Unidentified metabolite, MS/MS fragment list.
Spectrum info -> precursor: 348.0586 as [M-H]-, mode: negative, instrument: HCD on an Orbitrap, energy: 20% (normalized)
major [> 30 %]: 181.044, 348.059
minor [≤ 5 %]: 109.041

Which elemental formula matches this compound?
C16H16ClN3O2S
Resolved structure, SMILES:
O=C(Cc1csc(NC(=O)C2CC2)n1)NCc1ccc(Cl)cc1
Annotated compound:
N-[4-({[(4-chlorophenyl)methyl]carbamoyl}methyl)-1,3-thiazol-2-yl]cyclopropanecarboxamide
